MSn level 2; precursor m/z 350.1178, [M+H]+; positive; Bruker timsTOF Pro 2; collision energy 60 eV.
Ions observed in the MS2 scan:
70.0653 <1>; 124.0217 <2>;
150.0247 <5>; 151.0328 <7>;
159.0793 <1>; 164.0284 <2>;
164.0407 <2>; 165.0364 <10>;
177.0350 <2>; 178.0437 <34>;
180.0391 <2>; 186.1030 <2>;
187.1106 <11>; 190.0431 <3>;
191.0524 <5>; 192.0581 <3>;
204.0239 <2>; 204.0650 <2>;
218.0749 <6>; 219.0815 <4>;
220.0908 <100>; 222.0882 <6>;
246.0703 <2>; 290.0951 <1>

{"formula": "C16H19N3O4S", "smiles": "COC(C)(C(=O)O)C(=O)Nc1ccc2nc(N3CCCC3)sc2c1"}
